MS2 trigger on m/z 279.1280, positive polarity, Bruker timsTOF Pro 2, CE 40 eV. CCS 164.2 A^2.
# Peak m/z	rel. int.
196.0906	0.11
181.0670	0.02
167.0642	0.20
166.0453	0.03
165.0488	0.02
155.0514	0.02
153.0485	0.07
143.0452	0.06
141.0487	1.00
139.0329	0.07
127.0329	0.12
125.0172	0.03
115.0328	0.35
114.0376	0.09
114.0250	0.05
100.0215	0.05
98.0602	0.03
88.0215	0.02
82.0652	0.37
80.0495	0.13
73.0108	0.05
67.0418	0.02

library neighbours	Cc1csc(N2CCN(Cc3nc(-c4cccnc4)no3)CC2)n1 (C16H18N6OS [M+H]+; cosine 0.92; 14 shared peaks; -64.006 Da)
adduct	[M+H]+
formula	C13H18N4OS
rdbe	7
smiles	Cc1csc(N2CCN(Cc3cc(C)on3)CC2)n1
name	1-[(5-methyl-1,2-oxazol-3-yl)methyl]-4-(4-methyl-1,3-thiazol-2-yl)piperazine
